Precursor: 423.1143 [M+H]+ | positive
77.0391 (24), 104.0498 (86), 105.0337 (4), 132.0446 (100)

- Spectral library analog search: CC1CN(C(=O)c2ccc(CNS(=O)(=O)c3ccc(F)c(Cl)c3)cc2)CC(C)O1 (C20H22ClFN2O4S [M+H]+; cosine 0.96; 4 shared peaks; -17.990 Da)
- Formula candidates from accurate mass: C20H23ClN2O4S (+0.8 ppm), C12H21F3N4O7S (-3.0 ppm), C14H19FN4O10 (-3.5 ppm), C15H23N2O10P (-4.8 ppm); 249 CHNOPSFCl formulas within 10 ppm
- Proposed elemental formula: C20H23ClN2O4S
- Write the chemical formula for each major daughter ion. 132.0446 C8H6NO+, 105.0337 C7H5O+, 104.0498 C7H6N+, 77.0391 C6H5+
- Any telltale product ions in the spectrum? 105.0337 = benzoyl, 77.0391 = phenyl
- Total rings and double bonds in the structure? 10
- Report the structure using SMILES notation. CC1CN(C(=O)c2ccc(CNS(=O)(=O)c3cccc(Cl)c3)cc2)CC(C)O1
- State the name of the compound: 3-chloro-N-{[4-(2,6-dimethylmorpholine-4-carbonyl)phenyl]methyl}benzene-1-sulfonamide
- Instrument: Bruker timsTOF Pro 2
- CE: 60 eV
- Collision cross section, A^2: 197.2
